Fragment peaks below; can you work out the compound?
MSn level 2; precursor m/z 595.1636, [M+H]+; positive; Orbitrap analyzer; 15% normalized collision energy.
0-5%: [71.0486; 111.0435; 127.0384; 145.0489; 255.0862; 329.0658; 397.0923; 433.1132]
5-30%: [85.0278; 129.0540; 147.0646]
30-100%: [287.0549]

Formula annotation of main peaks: 287.0549 C15H11O6+; 129.0540 C6H9O3+; 85.0278 C4H5O2+. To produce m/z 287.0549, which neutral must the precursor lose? C12H20O9. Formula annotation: C27H30O15. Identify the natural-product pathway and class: Shikimates and Phenylpropanoids; Flavonoids; Flavonols. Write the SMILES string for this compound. CC1OC(Oc2c(-c3ccc(O)cc3)oc3cc(O)cc(O)c3c2=O)C(OC2OC(CO)C(O)C(O)C2O)C(O)C1O. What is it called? Kaempferol-3-O-glucosyl(1-2)rhamnoside.
